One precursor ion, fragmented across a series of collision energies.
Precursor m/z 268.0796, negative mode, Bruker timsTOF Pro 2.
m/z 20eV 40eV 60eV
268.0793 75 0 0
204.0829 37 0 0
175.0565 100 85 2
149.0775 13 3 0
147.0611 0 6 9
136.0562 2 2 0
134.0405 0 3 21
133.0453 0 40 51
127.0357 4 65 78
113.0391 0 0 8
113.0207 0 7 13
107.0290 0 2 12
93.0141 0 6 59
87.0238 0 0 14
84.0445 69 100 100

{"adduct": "[M-H]-", "fragments": "204.0829 C12H11FNO-, 134.0405 C8H5FN-, 127.0357 C7H5F2-, 113.0207 C6H3F2-, 107.0290 C7H4F-, 93.0141 C6H2F-, 87.0238 C7H3-, 84.0445 C4H6NO-", "formula": "C13H13F2NO3", "smiles": "O=C(O)C1(C(=O)NCCc2c(F)cccc2F)CC1"}
